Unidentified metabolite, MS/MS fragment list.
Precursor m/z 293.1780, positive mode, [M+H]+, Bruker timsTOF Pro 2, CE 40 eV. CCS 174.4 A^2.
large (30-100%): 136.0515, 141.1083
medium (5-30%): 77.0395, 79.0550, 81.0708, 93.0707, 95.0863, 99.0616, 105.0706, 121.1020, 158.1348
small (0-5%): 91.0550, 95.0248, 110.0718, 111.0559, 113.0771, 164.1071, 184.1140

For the [M+H]+ case the neutral comes to 293.1780 - 1.0073 = 292.1707 Da.
Got 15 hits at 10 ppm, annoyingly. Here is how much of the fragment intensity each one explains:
C12H22F2N4O2 -1.2 ppm, 61%
C15H21FN4O +2.7 ppm, 100%
C13H26FN2O2P -3.0 ppm, 60%
C14H26ClFN2O -3.6 ppm, 41%
C12H25FN4OS -8.9 ppm, 61%
Looks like C15H21FN4O is the answer: fragments fit, +2.7 ppm, RDBE 7.
Given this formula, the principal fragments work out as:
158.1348 C9H17FN+, loss of C6H5N3O
141.1083 C9H14F+, loss of C6H8N4O
136.0515 C6H6N3O+, loss of C9H16FN
99.0616 C6H8F+, loss of C9H14N4O
95.0863 C7H11+, loss of C8H11FN4O
Substructure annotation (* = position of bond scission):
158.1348 *N1C2CCC1CC(CCF)C2
141.1083 *C1CCC(*)CC(CCF)C1
136.0515 *C(=O)Nc1ccnc(C)n1
Answer: C15H21FN4O, Cc1nccc(NC(=O)N2C3CCC2CC(CCF)C3)n1
